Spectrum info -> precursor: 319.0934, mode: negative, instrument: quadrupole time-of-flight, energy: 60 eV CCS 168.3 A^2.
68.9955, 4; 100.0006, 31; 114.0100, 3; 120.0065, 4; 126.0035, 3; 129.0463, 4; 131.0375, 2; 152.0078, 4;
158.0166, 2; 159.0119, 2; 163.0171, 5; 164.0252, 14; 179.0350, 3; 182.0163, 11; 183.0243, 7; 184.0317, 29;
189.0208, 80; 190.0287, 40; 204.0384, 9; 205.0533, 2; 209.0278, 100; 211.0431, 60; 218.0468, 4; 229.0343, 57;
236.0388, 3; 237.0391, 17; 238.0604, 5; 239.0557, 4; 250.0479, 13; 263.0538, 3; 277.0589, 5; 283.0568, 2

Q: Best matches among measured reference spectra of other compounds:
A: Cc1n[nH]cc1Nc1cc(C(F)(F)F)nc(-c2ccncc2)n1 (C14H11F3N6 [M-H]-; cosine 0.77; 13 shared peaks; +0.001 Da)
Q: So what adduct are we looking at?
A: [M-H]-
Q: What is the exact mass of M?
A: 320.0997
Q: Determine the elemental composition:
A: C14H11F3N6
Q: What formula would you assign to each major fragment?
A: 237.0391 C10H4F3N4-, 184.0317 C10H3FN3-, 182.0163 C10HFN3-
Q: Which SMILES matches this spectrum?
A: Cn1cc(Nc2cc(C(F)(F)F)nc(-c3ccncc3)n2)cn1
